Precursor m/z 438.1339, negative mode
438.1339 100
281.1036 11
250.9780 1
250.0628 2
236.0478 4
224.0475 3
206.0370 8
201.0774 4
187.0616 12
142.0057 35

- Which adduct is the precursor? [M-H]-
- Possible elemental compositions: C22H22ClN5O3 (+0.1 ppm), C15H28Cl2N7O2P (-1.7 ppm), C18H23FN5O5P (-2.1 ppm); 109 CHNOPSFCl formulas within 5 ppm
- Which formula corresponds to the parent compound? C22H22ClN5O3
- Proper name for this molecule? N-(5-CHLORO-2-METHOXYPHENYL)-1-[5-(PYRIDIN-2-YL)-1H-PYRAZOLE-3-CARBONYL]PIPERIDINE-3-CARBOXAMIDE
- Predicted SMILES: COc1ccc(Cl)cc1NC(=O)C1CCCN(C(=O)c2cc(-c3ccccn3)n[nH]2)C1
- Instrument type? Orbitrap ID-X
- CE: 20% (normalized)
